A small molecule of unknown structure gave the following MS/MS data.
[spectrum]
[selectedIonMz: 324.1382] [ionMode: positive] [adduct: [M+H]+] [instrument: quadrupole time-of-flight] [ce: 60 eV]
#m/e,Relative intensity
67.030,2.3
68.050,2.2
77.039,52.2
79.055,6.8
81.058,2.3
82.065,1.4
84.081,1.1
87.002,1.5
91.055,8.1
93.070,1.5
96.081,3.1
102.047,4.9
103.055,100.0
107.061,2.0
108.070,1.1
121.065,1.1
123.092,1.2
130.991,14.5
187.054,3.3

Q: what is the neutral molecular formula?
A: C15H21N3O3S
Q: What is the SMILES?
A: CC(C)Cn1cnc(S(=O)(=O)NC(CO)c2ccccc2)c1
Q: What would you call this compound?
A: N-(2-hydroxy-1-phenylethyl)-1-(2-methylpropyl)-1H-imidazole-4-sulfonamide
